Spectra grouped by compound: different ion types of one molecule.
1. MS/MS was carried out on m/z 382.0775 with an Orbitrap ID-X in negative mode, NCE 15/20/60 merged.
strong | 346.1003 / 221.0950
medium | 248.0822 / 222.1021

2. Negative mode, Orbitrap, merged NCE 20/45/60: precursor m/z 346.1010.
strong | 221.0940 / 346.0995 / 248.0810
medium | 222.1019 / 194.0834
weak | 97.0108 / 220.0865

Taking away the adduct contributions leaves 347.1081 from 382.0775 as [M+Cl]-, 347.1083 from 346.1010 as [M-H]-.
FORMULA	C20H17N3OS
FRAGMENTS	from the [M+Cl]- precursor, 346.1003 C20H16N3OS-; 248.0822 C15H10N3O-; 222.1021 C14H12N3-; 221.0950 C14H11N3-
NAME	N-[4-(5-methyl-1H-benzimidazol-2-yl)phenyl]-2-(2-thienyl)acetamide
SMILES	Cc1ccc2nc(-c3ccc(NC(=O)Cc4cccs4)cc3)[nH]c2c1
